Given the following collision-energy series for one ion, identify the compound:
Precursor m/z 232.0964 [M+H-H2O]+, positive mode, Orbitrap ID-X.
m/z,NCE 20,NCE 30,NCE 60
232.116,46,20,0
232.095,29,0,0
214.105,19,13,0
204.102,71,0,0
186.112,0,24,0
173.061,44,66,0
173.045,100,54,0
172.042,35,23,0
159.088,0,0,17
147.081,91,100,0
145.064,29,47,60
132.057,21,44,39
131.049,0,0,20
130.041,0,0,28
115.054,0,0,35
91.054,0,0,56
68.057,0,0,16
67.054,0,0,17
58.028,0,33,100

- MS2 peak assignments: 204.102 C12H14NO2+; 173.061 C11H9O2+; 147.081 C10H11O+; 145.064 C10H9O+; 132.057 C9H8O+; 131.049 C9H7O+; 130.041 C9H6O+; 115.054 C9H7+
- Suggest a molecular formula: C13H15NO4
- Predicted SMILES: COc1ccc(C2C(C(=O)O)CC(=O)N2C)cc1
